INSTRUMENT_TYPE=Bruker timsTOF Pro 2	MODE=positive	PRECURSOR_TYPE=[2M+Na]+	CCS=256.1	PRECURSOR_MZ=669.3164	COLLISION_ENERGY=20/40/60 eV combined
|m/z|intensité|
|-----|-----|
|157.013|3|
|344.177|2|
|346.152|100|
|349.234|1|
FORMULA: C19H21N3O2
PRECURSOR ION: C38H42N6NaO4+
FRAGMENTS: 346.152 C19H21N3NaO2+
